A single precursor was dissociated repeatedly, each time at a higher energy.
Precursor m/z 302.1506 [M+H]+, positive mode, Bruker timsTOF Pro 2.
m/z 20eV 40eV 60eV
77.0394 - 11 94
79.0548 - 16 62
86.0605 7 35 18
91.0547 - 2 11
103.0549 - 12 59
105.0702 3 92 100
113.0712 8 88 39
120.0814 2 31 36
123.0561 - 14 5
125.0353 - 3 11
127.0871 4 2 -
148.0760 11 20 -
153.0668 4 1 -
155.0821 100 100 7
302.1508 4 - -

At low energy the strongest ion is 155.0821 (C7H11N2O2+), but at high energy 105.0702 (C8H9+) outgrows it.
Peak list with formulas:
155.0821 C7H11N2O2+; 148.0760 C9H10NO+; 123.0561 C6H7N2O+; 120.0814 C8H10N+; 113.0712 C5H9N2O+; 105.0702 C8H9+; 103.0549 C8H7+; 91.0547 C7H7+
Predicted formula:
C16H19N3O3
What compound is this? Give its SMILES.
Cc1ccc(C)c(NC(=O)C(=O)N(C)c2c(C)noc2C)c1
